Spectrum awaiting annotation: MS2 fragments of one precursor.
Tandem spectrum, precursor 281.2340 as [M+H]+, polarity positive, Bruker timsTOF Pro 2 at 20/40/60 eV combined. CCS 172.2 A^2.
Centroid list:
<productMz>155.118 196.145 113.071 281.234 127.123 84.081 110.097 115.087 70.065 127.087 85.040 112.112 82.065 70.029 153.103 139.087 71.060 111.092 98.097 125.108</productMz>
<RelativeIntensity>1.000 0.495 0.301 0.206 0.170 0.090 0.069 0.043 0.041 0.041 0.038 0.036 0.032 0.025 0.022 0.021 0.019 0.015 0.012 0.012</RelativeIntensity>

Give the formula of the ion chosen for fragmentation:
C15H29N4O+
Precursor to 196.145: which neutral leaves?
C5H11N
Give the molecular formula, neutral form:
C15H28N4O
How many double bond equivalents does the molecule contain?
4
Tentative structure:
CCN(CCNC(=O)N1CCN(C2CC2)CC1)C1CC1
